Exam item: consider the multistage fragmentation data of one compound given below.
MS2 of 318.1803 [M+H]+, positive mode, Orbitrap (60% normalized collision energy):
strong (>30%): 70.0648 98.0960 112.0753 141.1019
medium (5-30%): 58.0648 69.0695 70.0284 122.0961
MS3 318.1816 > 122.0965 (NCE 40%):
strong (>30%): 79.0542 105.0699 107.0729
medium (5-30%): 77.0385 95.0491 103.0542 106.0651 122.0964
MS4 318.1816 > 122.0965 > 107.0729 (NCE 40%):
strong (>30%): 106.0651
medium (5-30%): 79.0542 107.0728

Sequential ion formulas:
C17H24N3O3+ -(C9H12N2O3)-> C8H12N+ -(CH3)-> C7H9N+
Molecular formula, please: C17H23N3O3
SMILES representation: CCC1(CC)NC(=O)N(CC(=O)Nc2cc(C)cc(C)c2)C1=O
Best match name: 2-(4,4-diethyl-2,5-dioxoimidazolidin-1-yl)-N-(3,5-dimethylphenyl)acetamide
